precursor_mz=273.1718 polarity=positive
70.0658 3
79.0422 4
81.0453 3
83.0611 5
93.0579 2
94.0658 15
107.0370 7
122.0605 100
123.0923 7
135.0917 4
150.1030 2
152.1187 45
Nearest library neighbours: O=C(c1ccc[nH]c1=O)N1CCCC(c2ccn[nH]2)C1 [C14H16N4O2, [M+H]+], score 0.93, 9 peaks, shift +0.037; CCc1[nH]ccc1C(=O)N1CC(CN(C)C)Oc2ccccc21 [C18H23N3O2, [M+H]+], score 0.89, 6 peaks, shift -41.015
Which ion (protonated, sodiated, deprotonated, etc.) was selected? [M+H]+
Candidate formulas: C15H20N4O (+3.0 ppm), C13H25N2O2P (-3.1 ppm), C15H28S2 (+4.7 ppm), C10H20F4N4 (+7.8 ppm), C12H24N4OS (-9.4 ppm); 11 CHNOPSFCl formulas within 10 ppm
MolecularFormula: C15H20N4O
Fragment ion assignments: 152.1187 C8H14N3+; 122.0605 C7H8NO+; 94.0658 C6H8N+
In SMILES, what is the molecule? CCc1[nH]ccc1C(=O)N1CCCC(c2ccn[nH]2)C1
Which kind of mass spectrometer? Bruker timsTOF Pro 2
Which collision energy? 40 eV
CCS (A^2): 161.5
